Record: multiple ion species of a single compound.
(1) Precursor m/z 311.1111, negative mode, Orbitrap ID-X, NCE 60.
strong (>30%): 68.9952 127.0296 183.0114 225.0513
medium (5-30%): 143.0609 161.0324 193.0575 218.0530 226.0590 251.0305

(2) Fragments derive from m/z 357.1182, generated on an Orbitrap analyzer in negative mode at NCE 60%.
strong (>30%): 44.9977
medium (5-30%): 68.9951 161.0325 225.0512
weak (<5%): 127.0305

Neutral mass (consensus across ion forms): 312.1184 from 311.1111 as [M-H]-, 312.1200 from 357.1182 as [M+HCOO]-
Question: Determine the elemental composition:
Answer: C14H15F3N4O
Question: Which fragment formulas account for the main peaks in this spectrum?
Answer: from the [M+HCOO]- precursor, 127.0305 C8H3N2-; 68.9951 CF3-
Question: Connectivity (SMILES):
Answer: CCNC(=O)CN(C)c1nc(C(F)(F)F)nc2ccccc12
